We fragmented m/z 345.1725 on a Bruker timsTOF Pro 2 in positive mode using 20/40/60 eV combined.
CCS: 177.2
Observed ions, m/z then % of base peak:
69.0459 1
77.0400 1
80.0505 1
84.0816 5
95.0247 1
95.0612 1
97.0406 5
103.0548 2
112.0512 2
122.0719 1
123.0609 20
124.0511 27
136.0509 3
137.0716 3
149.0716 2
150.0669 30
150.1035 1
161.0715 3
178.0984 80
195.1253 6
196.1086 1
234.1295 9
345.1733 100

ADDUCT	[M+H-CH3OH]+
FORMULA	C22H24N4O2
SMILES	Cn1cc(N2CCC(NCc3ccc(-c4ccccc4)cc3OC)C2=O)cn1
NAME	3-[({3-methoxy-[1,1'-biphenyl]-4-yl}methyl)amino]-1-(1-methyl-1H-pyrazol-4-yl)pyrrolidin-2-one
